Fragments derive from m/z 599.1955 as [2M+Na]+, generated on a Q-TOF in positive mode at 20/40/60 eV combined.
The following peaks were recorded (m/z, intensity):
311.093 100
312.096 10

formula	C16H17ClN2O
